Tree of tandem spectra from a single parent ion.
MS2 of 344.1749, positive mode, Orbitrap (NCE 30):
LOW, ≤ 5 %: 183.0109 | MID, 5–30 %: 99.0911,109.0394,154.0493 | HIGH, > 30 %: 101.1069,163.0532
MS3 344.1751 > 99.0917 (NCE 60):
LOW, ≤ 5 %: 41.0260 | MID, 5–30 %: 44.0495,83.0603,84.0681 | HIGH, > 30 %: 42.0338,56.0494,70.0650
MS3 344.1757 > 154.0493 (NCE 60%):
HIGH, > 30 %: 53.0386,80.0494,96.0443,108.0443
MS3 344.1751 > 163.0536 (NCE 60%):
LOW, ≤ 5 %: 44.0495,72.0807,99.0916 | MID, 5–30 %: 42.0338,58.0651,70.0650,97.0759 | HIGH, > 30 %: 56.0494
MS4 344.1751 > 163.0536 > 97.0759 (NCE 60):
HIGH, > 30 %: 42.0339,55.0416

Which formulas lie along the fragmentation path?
C14H26N5O3S+ -(C9H15N3O3S)-> C5H11N2+
C14H26N5O3S+ -(C9H15N3O)-> C5H11N2O2S+ -(H2O2S)-> C5H9N2+
1. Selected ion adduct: [M+H]+
2. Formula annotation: C14H25N5O3S
3. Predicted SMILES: O=S(=O)(NC1CC(Cn2cccn2)CC1O)N1CCN(C)CC1
